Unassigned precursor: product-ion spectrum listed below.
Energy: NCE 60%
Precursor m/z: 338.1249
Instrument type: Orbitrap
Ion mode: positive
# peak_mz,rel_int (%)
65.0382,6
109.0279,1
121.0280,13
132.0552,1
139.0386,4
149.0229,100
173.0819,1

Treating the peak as [M+H]+ leaves a neutral of 338.1249 - 1.0073 = 337.1176 Da.
Taking C17H15N5O3 from the 28 candidates at 5 ppm (+0.4 ppm error, RDBE 13).
The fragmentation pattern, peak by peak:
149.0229 C8H5O3+, loss of C9H11N5
121.0280 C7H5O2+, loss of C10H11N5O
65.0382 C5H5+, loss of C12H11N5O3
Match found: C17H15N5O3 / C(NC(=O)c1ccc2c(c1)OCO2)c1nccnc1-c1cnn(C)c1
